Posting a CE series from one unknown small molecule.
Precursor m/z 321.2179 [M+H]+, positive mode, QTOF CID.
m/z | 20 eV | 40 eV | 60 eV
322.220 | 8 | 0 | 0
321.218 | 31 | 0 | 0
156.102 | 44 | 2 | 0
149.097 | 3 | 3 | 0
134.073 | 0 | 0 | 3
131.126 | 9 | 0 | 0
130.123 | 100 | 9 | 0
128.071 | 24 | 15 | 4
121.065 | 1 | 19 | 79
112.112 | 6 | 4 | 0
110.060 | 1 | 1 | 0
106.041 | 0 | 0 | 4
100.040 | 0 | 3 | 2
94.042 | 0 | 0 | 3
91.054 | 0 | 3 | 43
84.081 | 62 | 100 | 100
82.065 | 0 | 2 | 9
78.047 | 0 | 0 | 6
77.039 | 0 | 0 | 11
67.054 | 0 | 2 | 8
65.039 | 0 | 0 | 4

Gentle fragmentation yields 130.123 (C7H16NO+) as the main ion, while stronger fragmentation makes 84.081 (C5H10N+) the main ion.
{"fragments": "156.102 C8H14NO2+, 130.123 C7H16NO+, 128.071 C6H10NO2+, 121.065 C8H9O+, 91.054 C7H7+, 84.081 C5H10N+, 77.039 C6H5+", "formula": "C18H28N2O3", "smiles": "CC(Cc1cccc(OC)c1)NC(=O)N1CCC(OCC)CC1"}
